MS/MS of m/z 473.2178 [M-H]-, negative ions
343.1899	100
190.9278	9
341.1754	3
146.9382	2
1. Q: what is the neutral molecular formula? C26H34O8
2. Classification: Pregnane steroids
3. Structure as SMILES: CC1CC2C(C(O)CC3(C)C2CCC3(O)C(=O)COC(=O)CCC(=O)O)C2(C)C=CC(=O)C=C12
4. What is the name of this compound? Methylprednisolone hemisuccinate
5. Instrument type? Orbitrap ID-X
6. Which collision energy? NCE 20%
